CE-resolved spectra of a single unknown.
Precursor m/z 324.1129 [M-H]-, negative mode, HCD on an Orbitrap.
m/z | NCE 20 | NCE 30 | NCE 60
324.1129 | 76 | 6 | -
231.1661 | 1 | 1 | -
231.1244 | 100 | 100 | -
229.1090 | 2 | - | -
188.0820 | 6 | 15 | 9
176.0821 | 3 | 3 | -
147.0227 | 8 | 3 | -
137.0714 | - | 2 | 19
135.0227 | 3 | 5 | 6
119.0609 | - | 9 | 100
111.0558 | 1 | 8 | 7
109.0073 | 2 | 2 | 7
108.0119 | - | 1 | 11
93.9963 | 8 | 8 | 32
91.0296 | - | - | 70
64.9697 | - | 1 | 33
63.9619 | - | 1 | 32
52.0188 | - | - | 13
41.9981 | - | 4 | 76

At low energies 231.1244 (C12H15N4O-) dominates the spectrum; 119.0609 (C7H7N2-) does so at high energies.
{"fragments": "231.1244 C12H15N4O-, 119.0609 C7H7N2-, 108.0119 C2H6NO2S-, 93.9963 CH4NO2S-, 91.0296 C5H3N2-, 64.9697 HO2S-, 63.9619 O2S-, 52.0188 C3H2N-", "formula": "C13H19N5O3S", "smiles": "CNS(=O)(=O)N1CCN(C(=O)c2ccnc(C3CC3)n2)CC1"}
